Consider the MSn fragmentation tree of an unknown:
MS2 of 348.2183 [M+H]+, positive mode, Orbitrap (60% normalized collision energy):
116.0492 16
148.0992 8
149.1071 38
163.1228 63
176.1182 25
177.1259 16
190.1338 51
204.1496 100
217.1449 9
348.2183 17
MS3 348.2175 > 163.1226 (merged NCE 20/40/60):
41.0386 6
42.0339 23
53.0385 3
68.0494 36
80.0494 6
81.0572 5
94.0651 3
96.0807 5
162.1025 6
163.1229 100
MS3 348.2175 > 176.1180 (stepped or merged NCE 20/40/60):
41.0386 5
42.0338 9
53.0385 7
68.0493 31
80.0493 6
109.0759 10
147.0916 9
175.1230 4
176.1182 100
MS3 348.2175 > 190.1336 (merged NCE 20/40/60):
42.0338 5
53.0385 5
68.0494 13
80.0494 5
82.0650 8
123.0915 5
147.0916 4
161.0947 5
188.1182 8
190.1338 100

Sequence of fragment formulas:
C21H26N5+ -(C11H12N2)-> C10H14N3+
C21H26N5+ -(C10H10N2)-> C11H16N3+
FORMULA	C21H25N5
SMILES	Cc1nc(C2CC2)nc(N2CCN(Cc3ccc(C#N)cc3)CC2)c1C
